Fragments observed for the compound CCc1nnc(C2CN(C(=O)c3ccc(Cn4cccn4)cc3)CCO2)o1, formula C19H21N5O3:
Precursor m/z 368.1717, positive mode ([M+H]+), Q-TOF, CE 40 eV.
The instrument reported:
(79.029, 7),
(91.055, 13),
(105.034, 22),
(107.024, 3),
(118.042, 14),
(119.049, 11),
(125.071, 16),
(127.051, 9),
(130.066, 9),
(157.077, 69),
(158.066, 24),
(160.040, 12),
(174.092, 12),
(182.093, 6),
(185.072, 100),
(202.087, 5),
(217.098, 3),
(272.141, 14),
(300.135, 8)
CCS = 179.9
